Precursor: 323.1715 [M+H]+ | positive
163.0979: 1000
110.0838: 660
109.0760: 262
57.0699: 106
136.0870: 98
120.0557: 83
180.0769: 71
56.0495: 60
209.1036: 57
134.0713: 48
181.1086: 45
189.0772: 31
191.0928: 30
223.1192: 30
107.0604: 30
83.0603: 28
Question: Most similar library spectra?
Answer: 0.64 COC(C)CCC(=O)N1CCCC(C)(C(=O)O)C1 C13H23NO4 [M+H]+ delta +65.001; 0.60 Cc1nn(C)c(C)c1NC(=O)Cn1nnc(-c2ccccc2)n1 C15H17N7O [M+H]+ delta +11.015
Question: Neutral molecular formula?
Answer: C15H22N4O4
Question: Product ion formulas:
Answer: 180.0769 C8H10N3O2+, 163.0979 C8H11N4+, 136.0870 C7H10N3+, 120.0557 C6H6N3+, 110.0838 C6H10N2+, 109.0760 C6H9N2+, 57.0699 C4H9+, 56.0495 C3H6N+
Question: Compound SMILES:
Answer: COC(=O)c1cncc(N2CCN(C(=O)OC(C)(C)C)CC2)n1
Question: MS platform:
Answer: Orbitrap ID-X
Question: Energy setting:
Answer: 60% (normalized)
